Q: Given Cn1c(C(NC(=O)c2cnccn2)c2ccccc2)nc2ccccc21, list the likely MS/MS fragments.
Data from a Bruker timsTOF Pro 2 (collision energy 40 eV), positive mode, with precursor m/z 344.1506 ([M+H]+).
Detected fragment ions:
# INTENSE [above 30% of base peak]
221.108 [C15H13N2+]
# MODERATE [5-30%]
180.082, 220.101 [C15H12N2+]
# FAINT [below 5%]
206.084 [C14H10N2+]
